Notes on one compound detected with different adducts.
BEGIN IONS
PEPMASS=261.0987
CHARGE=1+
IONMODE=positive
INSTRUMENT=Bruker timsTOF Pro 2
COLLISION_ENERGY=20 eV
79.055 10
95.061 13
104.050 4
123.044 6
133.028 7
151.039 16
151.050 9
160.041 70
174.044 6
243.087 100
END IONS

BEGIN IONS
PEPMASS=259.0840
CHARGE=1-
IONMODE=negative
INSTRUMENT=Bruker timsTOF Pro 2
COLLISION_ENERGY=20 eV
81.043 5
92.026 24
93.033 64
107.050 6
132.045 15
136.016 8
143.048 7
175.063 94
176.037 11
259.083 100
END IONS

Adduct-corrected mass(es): 260.0914 from 261.0987 as [M+H]+; 260.0913 from 259.0840 as [M-H]-.
FORMULA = C12H12N4O3
FRAGMENTS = from the [M+H]+ precursor, 243.087 C12H11N4O2+, 151.039 C8H7O3+, 133.028 C8H5O2+, 123.044 C7H7O2+, 79.055 C6H7+
SMILES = O=C(O)c1cccc(OCc2nnnn2C2CC2)c1
